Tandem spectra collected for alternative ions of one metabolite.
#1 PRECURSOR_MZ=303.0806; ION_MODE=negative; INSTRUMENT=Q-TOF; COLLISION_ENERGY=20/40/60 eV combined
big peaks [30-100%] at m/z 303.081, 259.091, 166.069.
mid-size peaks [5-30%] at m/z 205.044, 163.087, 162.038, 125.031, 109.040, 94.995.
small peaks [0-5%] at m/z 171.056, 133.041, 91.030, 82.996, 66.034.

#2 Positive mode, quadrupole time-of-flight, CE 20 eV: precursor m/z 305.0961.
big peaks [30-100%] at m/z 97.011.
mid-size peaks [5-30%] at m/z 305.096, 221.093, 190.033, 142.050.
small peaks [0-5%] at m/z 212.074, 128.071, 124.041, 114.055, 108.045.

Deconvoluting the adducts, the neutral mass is 304.0879 from 303.0806 as [M-H]-; 304.0888 from 305.0961 as [M+H]+.
Chemical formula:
C15H16N2O3S
What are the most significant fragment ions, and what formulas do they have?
from the [M+H]+ precursor, 221.093 C11H13N2O3+, 190.033 C10H8NOS+, 142.050 C6H8NO3+, 97.011 C5H5S+
Inferred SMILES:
O=C(O)C1CCN(C(=O)c2cccn2Cc2cccs2)C1
Assigned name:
1-{1-[(thiophen-2-yl)methyl]-1H-pyrrole-2-carbonyl}pyrrolidine-3-carboxylic acid
